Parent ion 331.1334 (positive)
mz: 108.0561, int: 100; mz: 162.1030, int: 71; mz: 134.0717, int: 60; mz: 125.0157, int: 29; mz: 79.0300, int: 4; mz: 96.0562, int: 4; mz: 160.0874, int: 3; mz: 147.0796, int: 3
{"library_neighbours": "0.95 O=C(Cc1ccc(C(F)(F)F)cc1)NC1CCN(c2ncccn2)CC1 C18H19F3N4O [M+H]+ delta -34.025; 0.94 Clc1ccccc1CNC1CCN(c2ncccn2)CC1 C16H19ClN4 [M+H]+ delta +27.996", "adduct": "[M+H]+", "formula": "C17H19ClN4O", "fragments": "162.1030 C9H12N3+, 134.0717 C7H8N3+, 125.0157 C7H6Cl+, 108.0561 C5H6N3+, 96.0562 C4H6N3+", "rdbe": "10", "smiles": "O=C(Cc1ccc(Cl)cc1)NC1CCN(c2ncccn2)CC1", "instrument": "Bruker timsTOF Pro 2", "collision_energy": "40 eV", "ccs": "174.8"}
